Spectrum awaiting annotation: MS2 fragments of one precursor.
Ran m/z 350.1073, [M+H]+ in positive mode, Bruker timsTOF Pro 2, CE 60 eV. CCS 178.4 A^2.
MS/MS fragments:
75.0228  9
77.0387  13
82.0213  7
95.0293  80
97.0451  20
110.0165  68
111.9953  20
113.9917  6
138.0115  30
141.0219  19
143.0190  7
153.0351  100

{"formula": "C17H17ClFN3O2", "smiles": "COc1ccc(F)cc1C(=O)NC1CCN(c2ncccc2Cl)C1"}
